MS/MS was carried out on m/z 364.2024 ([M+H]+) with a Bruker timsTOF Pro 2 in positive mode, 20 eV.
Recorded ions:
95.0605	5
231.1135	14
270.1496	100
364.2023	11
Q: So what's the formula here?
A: C22H25N3O2
Q: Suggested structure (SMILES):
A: CC1Cc2ccccc2N1C(=O)C1CCCCC1C(=O)Nc1ccncc1
Q: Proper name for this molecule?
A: 2-(2-methyl-2,3-dihydro-1H-indole-1-carbonyl)-N-(pyridin-4-yl)cyclohexane-1-carboxamide
